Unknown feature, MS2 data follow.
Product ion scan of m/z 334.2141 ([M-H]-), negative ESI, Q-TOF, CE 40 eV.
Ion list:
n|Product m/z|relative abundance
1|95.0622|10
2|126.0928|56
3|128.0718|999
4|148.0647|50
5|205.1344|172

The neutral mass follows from [M-H]- as 334.2141 + 1.0073 = 335.2214 Da.
formula_candidates=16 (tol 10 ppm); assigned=C18H29N3O3; error=+1.4 ppm; rdbe=6
Product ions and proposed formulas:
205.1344 C12H17N2O-, loss of C6H11NO2
148.0647 C8H8N2O-, loss of C10H20NO2
128.0718 C6H10NO2-, loss of C12H18N2O
126.0928 C7H12NO-, loss of C11H16N2O2
Bond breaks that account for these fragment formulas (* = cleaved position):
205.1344 *C(=O)CCc1c(C)nn(CC(C)C)c1C
148.0647 *C(=O)CCc1c(C)nn(*)c1C
128.0718 *N1CCCCC1C(=O)O
126.0928 *CC(=O)N1CCCCC1*
The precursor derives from 1-{3-[3,5-dimethyl-1-(2-methylpropyl)-1H-pyrazol-4-yl]propanoyl}piperidine-2-carboxylic acid (C18H29N3O3), SMILES Cc1nn(CC(C)C)c(C)c1CCC(=O)N1CCCCC1C(=O)O.
